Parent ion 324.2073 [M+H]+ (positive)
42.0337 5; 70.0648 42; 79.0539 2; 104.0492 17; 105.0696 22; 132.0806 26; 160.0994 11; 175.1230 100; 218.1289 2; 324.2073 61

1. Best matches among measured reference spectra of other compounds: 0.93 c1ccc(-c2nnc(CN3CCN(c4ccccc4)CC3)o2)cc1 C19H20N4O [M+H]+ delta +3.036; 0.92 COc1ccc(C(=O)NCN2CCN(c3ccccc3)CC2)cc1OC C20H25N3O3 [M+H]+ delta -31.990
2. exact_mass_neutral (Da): 323.1998
3. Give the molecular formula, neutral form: C20H25N3O
4. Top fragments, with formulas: 175.1230 C11H15N2+; 160.0994 C10H12N2+; 132.0806 C9H10N+; 105.0696 C8H9+; 104.0492 C7H6N+; 70.0648 C4H8N+; 42.0337 C2H4N+
5. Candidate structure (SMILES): Cc1ccc(CNC(=O)CN2CCN(c3ccccc3)CC2)cc1
6. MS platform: Orbitrap ID-X
7. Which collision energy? NCE 20/30/60 merged
